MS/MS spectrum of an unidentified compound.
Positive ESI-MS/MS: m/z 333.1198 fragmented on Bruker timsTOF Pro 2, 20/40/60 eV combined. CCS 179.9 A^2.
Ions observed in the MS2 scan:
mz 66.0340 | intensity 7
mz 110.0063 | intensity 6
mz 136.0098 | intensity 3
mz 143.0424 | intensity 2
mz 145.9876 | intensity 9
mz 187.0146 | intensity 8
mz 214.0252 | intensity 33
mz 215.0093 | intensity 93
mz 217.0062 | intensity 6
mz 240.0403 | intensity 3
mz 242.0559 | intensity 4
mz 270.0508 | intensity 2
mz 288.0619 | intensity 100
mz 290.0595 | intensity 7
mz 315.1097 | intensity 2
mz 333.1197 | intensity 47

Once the [M+H]+ adduct is accounted for, M = 333.1198 - 1.0073 = 332.1125 Da.
10 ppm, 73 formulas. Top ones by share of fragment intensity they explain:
C14H22FN2O2PS +0.5 ppm, 92%
C8H22ClN6O4P -1.0 ppm, 93%
C15H16N4O5 +1.4 ppm, 89%
C10H19F3N4O3S -1.4 ppm, 91%
C13H18F2N4O2S +2.0 ppm, 95%
Final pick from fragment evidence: C13H18F2N4O2S, at +2.0 ppm, RDBE 6.
Fragments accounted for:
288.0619 C11H12F2N3O2S+, loss of dimethylamine or ethylamine (C2H7N)
215.0093 C8H5F2N2OS+, loss of C5H14N2O
214.0252 C8H6F2N3S+, loss of C5H13NO2
187.0146 C7H5F2N2S+, loss of C6H14N2O2
66.0340 C4H4N+, loss of C9H15F2N3O2S
Substructure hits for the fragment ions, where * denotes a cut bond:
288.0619 *CC(CO)NC(=O)c1cc2c(C(F)F)nn(C)c2s1
215.0093 *C(=O)c1cc2c(C(F)F)nn(C)c2s1
187.0146 *c1cc2c(C(F)F)nn(C)c2s1
This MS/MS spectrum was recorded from CN(C)CC(CO)NC(=O)c1cc2c(C(F)F)nn(C)c2s1, which has the formula C13H18F2N4O2S.
